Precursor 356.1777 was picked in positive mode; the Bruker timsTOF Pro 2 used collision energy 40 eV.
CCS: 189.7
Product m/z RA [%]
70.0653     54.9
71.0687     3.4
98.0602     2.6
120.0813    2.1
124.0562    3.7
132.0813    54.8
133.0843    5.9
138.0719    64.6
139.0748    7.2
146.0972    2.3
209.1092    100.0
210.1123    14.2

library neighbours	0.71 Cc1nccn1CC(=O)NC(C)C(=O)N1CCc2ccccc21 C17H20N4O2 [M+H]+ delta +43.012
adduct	[M+H]+
formula	C20H22FN3O2
precursor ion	C20H23FN3O2+
fragments	209.1092 C11H14FN2O+, 132.0813 C9H10N+, 124.0562 C7H7FN+, 70.0653 C4H8N+
smiles	CC(C(=O)N1CCc2ccccc21)N(C)CC(=O)Nc1cccc(F)c1
